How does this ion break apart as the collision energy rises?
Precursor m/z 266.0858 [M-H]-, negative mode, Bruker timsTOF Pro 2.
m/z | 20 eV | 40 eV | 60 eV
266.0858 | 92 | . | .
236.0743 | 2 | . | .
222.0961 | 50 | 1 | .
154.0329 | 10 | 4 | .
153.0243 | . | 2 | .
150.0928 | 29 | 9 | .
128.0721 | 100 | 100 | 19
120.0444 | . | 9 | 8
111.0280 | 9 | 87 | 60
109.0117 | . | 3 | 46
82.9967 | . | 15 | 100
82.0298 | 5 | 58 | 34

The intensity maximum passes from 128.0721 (C6H10NO2-) at low energy to 82.9967 (C4H3S-) at high energy.
1. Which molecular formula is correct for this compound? C13H17NO3S
2. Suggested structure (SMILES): CC1(C(=O)O)CCN(C(=O)CCc2cccs2)C1
